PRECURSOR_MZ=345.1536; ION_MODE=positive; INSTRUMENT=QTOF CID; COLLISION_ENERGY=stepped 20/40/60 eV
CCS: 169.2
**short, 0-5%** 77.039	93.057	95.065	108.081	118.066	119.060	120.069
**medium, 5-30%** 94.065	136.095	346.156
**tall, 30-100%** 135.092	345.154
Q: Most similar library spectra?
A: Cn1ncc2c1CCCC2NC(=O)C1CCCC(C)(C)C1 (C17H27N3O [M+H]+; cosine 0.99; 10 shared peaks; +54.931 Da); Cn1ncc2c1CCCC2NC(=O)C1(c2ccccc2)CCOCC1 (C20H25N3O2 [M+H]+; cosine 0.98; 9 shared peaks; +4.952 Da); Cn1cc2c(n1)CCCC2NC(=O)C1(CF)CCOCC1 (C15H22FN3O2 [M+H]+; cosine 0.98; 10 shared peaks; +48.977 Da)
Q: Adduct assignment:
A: [M+H]+
Q: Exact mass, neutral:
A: 344.1460
Q: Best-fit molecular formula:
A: C15H19F3N4O2
Q: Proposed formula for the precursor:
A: C15H20F3N4O2+
Q: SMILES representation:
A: Cn1ncc2c1CCCC2NC(=O)C1CC(=O)N(CC(F)(F)F)C1
Q: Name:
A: N-(1-methyl-4,5,6,7-tetrahydro-1H-indazol-4-yl)-5-oxo-1-(2,2,2-trifluoroethyl)pyrrolidine-3-carboxamide
